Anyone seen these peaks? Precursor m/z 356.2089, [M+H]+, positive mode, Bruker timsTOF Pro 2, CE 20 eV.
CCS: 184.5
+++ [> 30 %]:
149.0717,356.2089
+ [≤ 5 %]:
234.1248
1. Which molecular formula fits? C19H25N5O2
2. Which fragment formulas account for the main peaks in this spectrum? 149.0717 C8H9N2O+
3. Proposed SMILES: CCc1nnc(C23CCCC2CN(C(=O)c2cccnc2N(C)C)C3)o1
